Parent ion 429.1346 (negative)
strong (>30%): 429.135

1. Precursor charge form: [M+Cl]-
2. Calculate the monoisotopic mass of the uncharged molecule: 394.1659
3. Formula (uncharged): C20H27ClN2O4
4. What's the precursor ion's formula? C20H27Cl2N2O4-
5. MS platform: Orbitrap ID-X
6. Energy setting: NCE 15/20/60 merged
